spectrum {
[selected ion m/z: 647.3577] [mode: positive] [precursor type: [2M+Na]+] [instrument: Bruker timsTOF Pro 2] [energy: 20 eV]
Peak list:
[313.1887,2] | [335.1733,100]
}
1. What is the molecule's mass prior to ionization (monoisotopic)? 312.1838
2. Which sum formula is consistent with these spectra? C19H24N2O2
3. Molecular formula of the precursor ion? C38H48N4NaO4+
